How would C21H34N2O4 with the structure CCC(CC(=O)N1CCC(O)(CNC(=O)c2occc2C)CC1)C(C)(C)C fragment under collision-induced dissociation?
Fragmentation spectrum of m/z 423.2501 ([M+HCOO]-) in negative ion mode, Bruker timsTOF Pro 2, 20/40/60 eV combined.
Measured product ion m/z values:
strong (>30%): 377.2451 [C21H33N2O4-]
medium (5-30%): 156.1394 [C9H18NO-] 237.1243 [C12H17N2O3-]
weak (<5%): 124.0407 [C6H6NO2-]
Collision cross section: 214.4
